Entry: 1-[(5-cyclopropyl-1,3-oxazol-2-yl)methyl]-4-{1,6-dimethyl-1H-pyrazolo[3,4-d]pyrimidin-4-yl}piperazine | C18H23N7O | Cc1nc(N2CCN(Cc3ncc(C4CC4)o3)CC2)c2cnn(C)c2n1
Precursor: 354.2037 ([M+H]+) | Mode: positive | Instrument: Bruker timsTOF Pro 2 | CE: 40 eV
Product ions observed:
67.054 (15) C5H7+
82.065 (11) C5H8N+
122.060 (50) C7H8NO+
147.066 (6) C7H7N4+
164.094 (15) C7H10N5+
190.109 (100) C9H12N5+
216.125 (41) C11H14N5+
245.151 (11) C12H17N6+
CCS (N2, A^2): 191.6
